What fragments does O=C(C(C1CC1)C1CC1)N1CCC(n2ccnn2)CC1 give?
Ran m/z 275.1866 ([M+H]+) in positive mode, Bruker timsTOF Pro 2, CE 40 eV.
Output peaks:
206.1553  7% | 164.1077  9% | 151.0892  7% | 150.0920  7% | 138.0923  8% | 136.0768  6% | 123.0809  6% | 123.0558  33% | 110.0607  10% | 97.0403  86% | 95.0863  100% | 93.0705  23% | 91.0550  8% | 84.0816  61% | 82.0660  8% | 81.0703  11% | 79.0552  10% | 77.0393  7% | 67.0550  34%
